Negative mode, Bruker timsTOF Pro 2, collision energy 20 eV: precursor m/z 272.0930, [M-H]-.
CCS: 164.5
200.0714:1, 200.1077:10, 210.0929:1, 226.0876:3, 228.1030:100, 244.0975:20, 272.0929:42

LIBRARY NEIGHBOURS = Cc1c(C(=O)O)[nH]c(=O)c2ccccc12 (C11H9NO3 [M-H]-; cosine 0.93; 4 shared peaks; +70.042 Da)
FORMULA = C15H15NO4
GROUPS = carboxylic acid, amide, benzene ring, piperidine, furan
SMILES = O=C(O)C1CCCCN1C(=O)c1coc2ccccc12
